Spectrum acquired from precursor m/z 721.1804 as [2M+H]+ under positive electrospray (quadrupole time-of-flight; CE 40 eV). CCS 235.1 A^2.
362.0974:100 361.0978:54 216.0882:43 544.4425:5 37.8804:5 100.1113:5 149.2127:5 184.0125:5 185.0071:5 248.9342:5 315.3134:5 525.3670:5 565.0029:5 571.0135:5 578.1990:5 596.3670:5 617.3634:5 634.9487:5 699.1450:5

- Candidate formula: C14H15F3N4O2S
- What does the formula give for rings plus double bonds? 8
- What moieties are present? aniline nitrogen; sulfonamide; benzene ring; pyrazole; trifluoromethyl
- In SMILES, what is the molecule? n1(C)cc(S(=O)(=O)N2CCN(CC(F)(F)F)c3ccccc32)cn1
